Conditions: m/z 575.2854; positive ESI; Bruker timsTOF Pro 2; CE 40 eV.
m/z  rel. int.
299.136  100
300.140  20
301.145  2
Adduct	[2M+Na]+
Formula	C15H20N2O3
Fragments	299.136 C15H20N2NaO3+
